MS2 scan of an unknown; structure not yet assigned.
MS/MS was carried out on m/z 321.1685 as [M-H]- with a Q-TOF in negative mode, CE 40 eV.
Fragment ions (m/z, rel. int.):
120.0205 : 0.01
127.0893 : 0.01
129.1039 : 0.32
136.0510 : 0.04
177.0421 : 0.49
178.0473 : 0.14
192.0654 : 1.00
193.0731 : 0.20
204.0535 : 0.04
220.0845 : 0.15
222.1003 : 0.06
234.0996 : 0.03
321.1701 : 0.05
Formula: C14H22N6O3
Name: 2-{[(1,3-dimethyl-2,6-dioxo-2,3,6,9-tetrahydro-1H-purin-8-yl)methyl](methyl)amino}-N-(propan-2-yl)acetamide
Smiles: CC(C)NC(=O)CN(C)Cc1nc2c(=O)n(C)c(=O)n(C)c2[nH]1
